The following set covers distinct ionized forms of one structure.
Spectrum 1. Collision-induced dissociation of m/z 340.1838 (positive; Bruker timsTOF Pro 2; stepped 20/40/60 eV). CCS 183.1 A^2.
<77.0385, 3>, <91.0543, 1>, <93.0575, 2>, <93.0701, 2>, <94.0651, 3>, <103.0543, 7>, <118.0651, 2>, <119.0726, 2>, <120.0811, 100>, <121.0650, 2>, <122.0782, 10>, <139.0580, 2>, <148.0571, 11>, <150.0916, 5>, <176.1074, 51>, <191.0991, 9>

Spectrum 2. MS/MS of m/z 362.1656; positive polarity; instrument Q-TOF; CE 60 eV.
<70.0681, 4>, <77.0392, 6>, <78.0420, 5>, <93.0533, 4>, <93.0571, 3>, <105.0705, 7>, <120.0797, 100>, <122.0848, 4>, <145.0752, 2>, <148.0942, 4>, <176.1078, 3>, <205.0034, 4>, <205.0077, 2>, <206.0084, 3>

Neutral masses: 339.1765 from 340.1838 as [M+H]+; 339.1764 from 362.1656 as [M+Na]+.
What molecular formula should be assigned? C17H23F2N3O2. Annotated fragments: from the [M+H]+ precursor, 191.0991 C8H13F2N2O+; 176.1074 C11H14NO+; 148.0571 C6H8F2NO+; 122.0782 C5H10F2N+; 120.0811 C8H10N+. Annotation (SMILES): CCC(=O)Nc1ccc(C(C)NC(=O)N(CC(F)F)C2CC2)cc1.
